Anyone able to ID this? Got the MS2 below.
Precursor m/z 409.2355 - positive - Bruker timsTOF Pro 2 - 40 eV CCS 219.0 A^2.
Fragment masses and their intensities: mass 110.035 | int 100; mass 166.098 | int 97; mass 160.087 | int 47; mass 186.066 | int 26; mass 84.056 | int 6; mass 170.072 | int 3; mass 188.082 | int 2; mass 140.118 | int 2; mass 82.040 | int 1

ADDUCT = [M+H]+
FORMULA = C22H28N6O2
SMILES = CC(C)Cn1nccc1NC(=O)C(=O)Nc1cc(-c2ccccc2)nn1C(C)(C)C
NAME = N'-(1-tert-butyl-3-phenyl-1H-pyrazol-5-yl)-N-[1-(2-methylpropyl)-1H-pyrazol-5-yl]ethanediamide
